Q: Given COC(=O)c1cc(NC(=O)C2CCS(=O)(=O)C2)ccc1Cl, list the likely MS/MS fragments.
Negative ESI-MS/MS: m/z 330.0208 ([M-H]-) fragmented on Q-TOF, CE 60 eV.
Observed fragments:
63.9628	711
90.9859	999
125.0035	143
126.0115	68
142.0312	56
184.0180	471
185.0026	56
209.9953	65
Ion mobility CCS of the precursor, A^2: 176.8
